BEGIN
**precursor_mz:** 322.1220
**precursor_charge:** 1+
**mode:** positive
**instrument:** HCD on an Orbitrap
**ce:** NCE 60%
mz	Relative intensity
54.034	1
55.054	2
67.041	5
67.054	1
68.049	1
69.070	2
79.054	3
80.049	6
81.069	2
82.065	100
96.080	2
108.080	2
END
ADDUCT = [M+H]+
FORMULA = C15H19N3O3S
SMILES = CS(=O)(=O)c1ccc(-c2noc(CCC3CCNC3)n2)cc1
